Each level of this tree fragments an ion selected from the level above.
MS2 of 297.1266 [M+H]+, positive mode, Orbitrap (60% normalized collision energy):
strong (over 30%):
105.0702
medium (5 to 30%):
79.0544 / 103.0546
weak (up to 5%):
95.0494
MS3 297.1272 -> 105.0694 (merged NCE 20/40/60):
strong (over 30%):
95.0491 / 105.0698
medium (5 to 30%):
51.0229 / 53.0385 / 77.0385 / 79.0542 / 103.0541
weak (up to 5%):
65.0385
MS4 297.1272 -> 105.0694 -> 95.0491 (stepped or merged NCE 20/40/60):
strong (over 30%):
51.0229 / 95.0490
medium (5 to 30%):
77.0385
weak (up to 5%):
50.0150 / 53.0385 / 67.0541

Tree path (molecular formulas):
C14H21N2O3S+ -(C6H12N2O3S)-> C8H9+
Formula: C14H20N2O3S
Smiles: Cc1cccc(CNC2(C(N)=O)CCS(=O)(=O)CC2)c1
